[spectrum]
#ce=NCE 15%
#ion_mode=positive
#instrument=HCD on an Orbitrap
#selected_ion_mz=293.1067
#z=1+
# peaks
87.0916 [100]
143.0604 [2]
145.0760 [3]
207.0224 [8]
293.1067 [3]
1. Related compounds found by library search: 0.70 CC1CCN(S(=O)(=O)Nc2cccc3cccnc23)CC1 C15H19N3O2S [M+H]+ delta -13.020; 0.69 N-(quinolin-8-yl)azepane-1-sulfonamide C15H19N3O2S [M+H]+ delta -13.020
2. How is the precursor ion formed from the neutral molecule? [M+H]+
3. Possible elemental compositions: C13H16N4O2S (+0.1 ppm), C10H17FN4O3S (-3.8 ppm), C12H20O6S (+4.7 ppm); 21 CHNOPSFCl formulas within 5 ppm
4. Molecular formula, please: C13H16N4O2S
5. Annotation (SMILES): O=S(=O)(Nc1cccc2cccnc12)N1CCNCC1
